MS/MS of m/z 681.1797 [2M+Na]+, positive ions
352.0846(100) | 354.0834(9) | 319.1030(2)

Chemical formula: C15H15N5O2S
Precursor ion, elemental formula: C30H30N10NaO4S2+
Give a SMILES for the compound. COC(=O)c1cccn2cc(CSc3nc(C)cc(N)n3)nc12
Instrument: Bruker timsTOF Pro 2
CE: 20/40/60 eV combined
CCS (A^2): 237.4
